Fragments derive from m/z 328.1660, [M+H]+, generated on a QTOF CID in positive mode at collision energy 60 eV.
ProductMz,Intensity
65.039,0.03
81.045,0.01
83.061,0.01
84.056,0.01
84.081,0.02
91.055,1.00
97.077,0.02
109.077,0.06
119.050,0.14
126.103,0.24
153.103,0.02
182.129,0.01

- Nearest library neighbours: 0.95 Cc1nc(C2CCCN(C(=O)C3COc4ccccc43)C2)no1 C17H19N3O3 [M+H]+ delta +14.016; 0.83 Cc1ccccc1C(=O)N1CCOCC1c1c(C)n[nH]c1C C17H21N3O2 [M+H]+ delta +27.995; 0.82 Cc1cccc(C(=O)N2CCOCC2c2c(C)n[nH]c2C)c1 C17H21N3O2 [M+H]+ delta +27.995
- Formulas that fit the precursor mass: C18H21N3O3 (+1.3 ppm), C15H22FN3O4 (-2.2 ppm), C13H27FNO5P (-7.2 ppm); 36 CHNOPSFCl formulas within 10 ppm
- Provide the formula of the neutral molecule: C18H21N3O3
- Fragment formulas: 126.103 C6H12N3+; 119.050 C8H7O+; 109.077 C6H9N2+; 91.055 C7H7+
- Functional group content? amide, benzene ring, piperidine
- Give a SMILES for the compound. CCc1nc(C2CCCN(C(=O)C3COc4ccccc43)C2)no1
